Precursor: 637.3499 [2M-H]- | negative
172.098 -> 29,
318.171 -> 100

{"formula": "C18H25NO4", "fragments": "318.171 C18H24NO4-, 172.098 C8H14NO3-", "groups": "carboxylic acid, amide, benzene ring", "smiles": "Cc1ccc(CC(=O)NCC(C(=O)O)C2CCOCC2)cc1C", "instrument": "Bruker timsTOF Pro 2", "collision_energy": "40 eV", "ccs": "249.8"}
